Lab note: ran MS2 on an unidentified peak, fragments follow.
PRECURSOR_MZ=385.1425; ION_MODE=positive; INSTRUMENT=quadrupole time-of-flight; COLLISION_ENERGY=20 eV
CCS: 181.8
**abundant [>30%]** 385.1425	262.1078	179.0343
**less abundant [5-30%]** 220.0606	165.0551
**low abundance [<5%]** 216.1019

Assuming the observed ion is [M+H]+, M is 385.1425 - 1.0073 = 384.1352 Da.
For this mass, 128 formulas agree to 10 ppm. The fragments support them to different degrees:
C20H21ClN4O2 -0.2 ppm, 100%
C19H21N4O3P +0.3 ppm, 100%
C17H24N2O6S -0.7 ppm, 100%
C15H18F2N6O4 -1.4 ppm, 100%
NOTE: C17H24N2O6S and C20H21ClN4O2 tie on coverage -> reporting C17H24N2O6S (-0.7 ppm, RDBE 7)
Major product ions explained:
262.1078 C14H16NO4+, loss of C3H9NO2S
220.0606 C11H10NO4+, loss of C6H15NO2S
179.0343 C9H7O4+, loss of C8H18N2O2S
165.0551 C9H9O3+, loss of C8H16N2O3S
Fragments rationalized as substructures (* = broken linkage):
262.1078 *C1CCN(C(=O)c2cccc(OCC(=O)O)c2)CC1
179.0343 *C(=O)c1cccc(OCC(=O)O)c1
165.0551 *C(=O)COc1cccc(C(*)=O)c1
All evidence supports C17H24N2O6S with the connectivity CCS(=O)(=O)N(C)C1CCN(C(=O)c2cccc(OCC(=O)O)c2)CC1.
